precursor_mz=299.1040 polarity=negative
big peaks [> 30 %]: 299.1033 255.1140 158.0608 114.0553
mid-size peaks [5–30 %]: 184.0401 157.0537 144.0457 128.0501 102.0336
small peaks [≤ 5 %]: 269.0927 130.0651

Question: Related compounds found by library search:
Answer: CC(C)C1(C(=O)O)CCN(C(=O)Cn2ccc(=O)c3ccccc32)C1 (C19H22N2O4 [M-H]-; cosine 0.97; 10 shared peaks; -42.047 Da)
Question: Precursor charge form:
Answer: [M-H]-
Question: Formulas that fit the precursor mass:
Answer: C16H16N2O4 (+0.9 ppm), C9H22ClN4O3P (-1.8 ppm), C11H17ClN6O2 (+3.7 ppm), C10H17N6O3P (+4.3 ppm), C9H21FN4O2S2 (+7.6 ppm); 43 CHNOPSFCl formulas within 10 ppm
Question: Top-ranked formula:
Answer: C16H16N2O4
Question: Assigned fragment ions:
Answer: 255.1140 C15H15N2O2-, 158.0608 C10H8NO-, 114.0553 C5H8NO2-
Question: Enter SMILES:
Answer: C1C(C(=O)O)CCN1C(=O)Cn1ccc(=O)c2ccccc21
Question: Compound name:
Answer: 1-[2-(4-oxo-1,4-dihydroquinolin-1-yl)acetyl]pyrrolidine-3-carboxylic acid
Question: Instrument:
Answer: Bruker timsTOF Pro 2
Question: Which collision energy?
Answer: stepped 20/40/60 eV
Question: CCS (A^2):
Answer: 180.0
